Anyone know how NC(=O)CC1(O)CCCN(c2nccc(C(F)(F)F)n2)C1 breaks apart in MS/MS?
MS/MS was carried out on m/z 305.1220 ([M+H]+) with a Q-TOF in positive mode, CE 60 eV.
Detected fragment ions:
(176.0436, 100%)[C6H5F3N3+] (226.0595, 94%)[C10H7F3N3+] (242.0903, 81%)[C11H11F3N3+] (147.0170, 81%)[C5H2F3N2+] (144.0378, 62%) (77.0392, 51%) (129.0265, 44%) (156.0375, 40%) (164.0436, 36%)[C5H5F3N3+] (214.0590, 34%)[C9H7F3N3+] (102.0153, 29%) (79.0548, 26%)[C6H7+] (117.0263, 18%) (174.0280, 17%)[C6H3F3N3+]
